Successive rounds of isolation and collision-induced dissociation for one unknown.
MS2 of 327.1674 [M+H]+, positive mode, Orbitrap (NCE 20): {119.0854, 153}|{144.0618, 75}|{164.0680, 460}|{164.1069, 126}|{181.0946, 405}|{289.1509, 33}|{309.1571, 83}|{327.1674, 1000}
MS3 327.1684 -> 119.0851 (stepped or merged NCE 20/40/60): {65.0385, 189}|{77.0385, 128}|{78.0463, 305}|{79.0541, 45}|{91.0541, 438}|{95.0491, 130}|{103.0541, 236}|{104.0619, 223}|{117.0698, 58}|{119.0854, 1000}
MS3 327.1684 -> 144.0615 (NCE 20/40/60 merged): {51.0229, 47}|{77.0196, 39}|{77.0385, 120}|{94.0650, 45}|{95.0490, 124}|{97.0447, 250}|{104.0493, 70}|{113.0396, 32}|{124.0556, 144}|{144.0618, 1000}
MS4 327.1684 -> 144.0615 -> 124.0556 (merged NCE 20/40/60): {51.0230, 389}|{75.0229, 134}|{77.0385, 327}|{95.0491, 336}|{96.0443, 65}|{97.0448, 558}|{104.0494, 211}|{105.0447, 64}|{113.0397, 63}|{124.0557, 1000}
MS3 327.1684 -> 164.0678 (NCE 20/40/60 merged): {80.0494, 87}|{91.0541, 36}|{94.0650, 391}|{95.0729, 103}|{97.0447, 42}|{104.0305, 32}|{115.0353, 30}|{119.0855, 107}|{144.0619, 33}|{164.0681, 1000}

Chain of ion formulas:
C17H22F3N2O+ -(C8H11F3N2O)-> C9H11+
C17H22F3N2O+ -(C10H14FNO)-> C7H8F2N+ -(FH)-> C7H7FN+
C17H22F3N2O+ -(C10H13NO)-> C7H9F3N+
{"formula": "C17H21F3N2O", "smiles": "CCc1cccc(CC(=O)NCC23CNCC2(C(F)(F)F)C3)c1"}
